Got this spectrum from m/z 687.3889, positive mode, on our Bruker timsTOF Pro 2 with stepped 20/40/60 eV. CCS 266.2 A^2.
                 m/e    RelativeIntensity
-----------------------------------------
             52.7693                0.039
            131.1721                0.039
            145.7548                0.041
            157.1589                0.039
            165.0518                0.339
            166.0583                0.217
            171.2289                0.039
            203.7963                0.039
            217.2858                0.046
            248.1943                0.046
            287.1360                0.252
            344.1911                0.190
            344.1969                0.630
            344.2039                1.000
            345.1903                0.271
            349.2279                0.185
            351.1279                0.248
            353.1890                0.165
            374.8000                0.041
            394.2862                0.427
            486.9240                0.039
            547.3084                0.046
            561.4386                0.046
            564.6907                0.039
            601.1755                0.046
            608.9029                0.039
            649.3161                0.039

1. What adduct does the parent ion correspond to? [2M+H]+
2. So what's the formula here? C19H25N3O3
3. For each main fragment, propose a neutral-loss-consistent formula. 344.1969 C19H26N3O3+
4. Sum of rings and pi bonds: 9
5. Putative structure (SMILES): CCn1cc(C2CCN(C(=O)c3c(OC)cccc3OC)CC2)cn1
